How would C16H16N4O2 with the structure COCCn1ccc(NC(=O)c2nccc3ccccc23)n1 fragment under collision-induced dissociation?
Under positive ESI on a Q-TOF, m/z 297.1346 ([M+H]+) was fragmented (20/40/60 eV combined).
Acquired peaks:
77.0387; 3 C6H5+ | 101.0389; 10 | 128.0501; 100 C9H6N+ | 130.0631; 2 | 156.0452; 5 C10H6NO+ | 279.1249; 20 C16H15N4O+ | 297.1354; 32 C16H17N4O2+
